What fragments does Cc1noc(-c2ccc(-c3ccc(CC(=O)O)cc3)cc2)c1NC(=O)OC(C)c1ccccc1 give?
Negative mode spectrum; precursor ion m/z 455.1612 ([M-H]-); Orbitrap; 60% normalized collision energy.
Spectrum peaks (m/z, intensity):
41.003 = 5.8 <C2HO->
41.998 = 34.5 <CNO->
43.018 = 6.0 <C2H3O->
65.998 = 76.1 <C3NO->
121.065 = 6.5 <C8H9O->
167.086 = 19.7 <C13H11->
192.081 = 11.1
218.096 = 5.2 <C16H12N->
220.076 = 9.0
245.084 = 6.0
261.102 = 28.8 <C17H13N2O->
274.074 = 21.1
288.089 = 100.0
